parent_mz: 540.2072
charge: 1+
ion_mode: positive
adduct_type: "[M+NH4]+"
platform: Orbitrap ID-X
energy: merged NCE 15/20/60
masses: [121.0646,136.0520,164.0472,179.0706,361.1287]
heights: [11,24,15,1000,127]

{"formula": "C25H30O12", "smiles": "COC(=O)c1c(C)cc(OC(=O)c2c(C)cc(OC)cc2OC)cc1OC1OC(CO)C(O)C(O)C1O"}
